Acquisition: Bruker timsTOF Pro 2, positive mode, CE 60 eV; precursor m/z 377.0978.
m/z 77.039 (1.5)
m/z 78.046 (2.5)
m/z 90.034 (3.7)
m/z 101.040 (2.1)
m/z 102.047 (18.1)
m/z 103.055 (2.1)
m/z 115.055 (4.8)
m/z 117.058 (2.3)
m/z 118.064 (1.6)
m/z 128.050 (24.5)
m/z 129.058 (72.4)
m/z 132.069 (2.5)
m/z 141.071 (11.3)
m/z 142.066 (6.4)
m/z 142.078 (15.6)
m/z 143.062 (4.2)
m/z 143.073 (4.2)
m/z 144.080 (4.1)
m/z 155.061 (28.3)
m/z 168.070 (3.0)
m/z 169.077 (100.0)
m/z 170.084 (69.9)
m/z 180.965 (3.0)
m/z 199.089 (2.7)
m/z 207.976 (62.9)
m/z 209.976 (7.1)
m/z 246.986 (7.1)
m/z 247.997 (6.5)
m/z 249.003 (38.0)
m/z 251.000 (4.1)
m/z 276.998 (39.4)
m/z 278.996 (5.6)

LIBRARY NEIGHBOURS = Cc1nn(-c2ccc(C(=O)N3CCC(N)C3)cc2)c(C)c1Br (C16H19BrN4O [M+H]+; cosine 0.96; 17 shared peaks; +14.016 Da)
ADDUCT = [M+H]+
NEUTRAL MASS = 376.0899
FORMULA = C17H21BrN4O
PRECURSOR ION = C17H22BrN4O+
SMILES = Cc1nn(-c2ccc(C(=O)N3CCC(CN)C3)cc2)c(C)c1Br
